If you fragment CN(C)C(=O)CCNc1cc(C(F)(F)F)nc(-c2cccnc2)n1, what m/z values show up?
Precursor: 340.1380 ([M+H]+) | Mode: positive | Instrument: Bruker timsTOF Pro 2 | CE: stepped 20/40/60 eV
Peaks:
72.045  4%
78.034  3%
100.076  42%
105.045  8%
149.032  3%
224.044  32%
226.058  3%
241.070  30%
242.069  6%
253.070  65%
295.080  9%
340.139  100%
